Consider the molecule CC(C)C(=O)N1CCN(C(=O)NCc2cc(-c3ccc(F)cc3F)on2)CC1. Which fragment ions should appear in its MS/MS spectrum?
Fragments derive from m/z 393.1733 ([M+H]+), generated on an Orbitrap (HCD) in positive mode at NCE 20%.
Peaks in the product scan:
>30%	87.0916,157.1335
5-30%	113.0708,237.0471
<5%	323.1315,201.1234,393.1728
